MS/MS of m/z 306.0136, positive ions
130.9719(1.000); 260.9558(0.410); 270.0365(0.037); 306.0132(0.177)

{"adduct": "[M+H]+", "candidate_formulas": "C10H9ClF5NS (-0.4 ppm), C10H12ClN3O2S2 (+1.2 ppm), C8H13Cl2NO7 (-1.9 ppm); 63 CHNOPSFCl formulas within 10 ppm", "formula": "C10H12ClN3O2S2", "smiles": "CN(C)S(=O)(=O)c1cnn(Cc2ccc(Cl)s2)c1", "name": "1-[(5-chlorothiophen-2-yl)methyl]-N,N-dimethyl-1H-pyrazole-4-sulfonamide", "instrument": "Bruker timsTOF Pro 2", "collision_energy": "20 eV", "ccs": "166.3"}
